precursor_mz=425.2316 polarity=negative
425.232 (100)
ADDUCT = [M+Cl]-
NEUTRAL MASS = 390.2631
FORMULA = C21H34N4O3
PRECURSOR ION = C21H34ClN4O3-
INSTRUMENT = Orbitrap ID-X
COLLISION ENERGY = NCE 15/20/60 merged
